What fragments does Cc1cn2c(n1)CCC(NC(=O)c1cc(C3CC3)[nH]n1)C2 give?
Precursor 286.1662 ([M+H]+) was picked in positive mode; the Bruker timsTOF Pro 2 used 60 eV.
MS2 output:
77.039 62
79.055 5
80.050 12 C5H6N+
81.045 12 C4H5N2+
83.061 7 C4H7N2+
93.058 5 C6H7N+
94.065 5 C6H8N+
95.061 66 C5H7N2+
96.069 52 C5H8N2+
97.076 13 C5H9N2+
109.077 47 C6H9N2+
118.053 4 C7H6N2+
118.066 5 C8H8N+
119.061 18 C7H7N2+
120.069 78 C7H8N2+
133.076 71 C8H9N2+
135.056 77 C7H7N2O+
135.092 100 C8H11N2+
152.119 6 C8H14N3+
178.098 32 C9H12N3O+
Ion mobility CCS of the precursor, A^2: 172.4
